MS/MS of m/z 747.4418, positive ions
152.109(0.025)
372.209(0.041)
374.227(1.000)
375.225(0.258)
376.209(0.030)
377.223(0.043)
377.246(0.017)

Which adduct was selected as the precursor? [2M+H]+. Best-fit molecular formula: C21H31N3OS. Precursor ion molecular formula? C42H63N6O2S2+. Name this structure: 2-[1-(1-cyclopropylpiperidine-4-carbonyl)piperidin-3-yl]-4,5,6,7-tetrahydro-1,3-benzothiazole. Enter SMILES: O=C(C1CCN(C2CC2)CC1)N1CCCC(c2nc3c(s2)CCCC3)C1. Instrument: Bruker timsTOF Pro 2. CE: 40 eV. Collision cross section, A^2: 280.9.
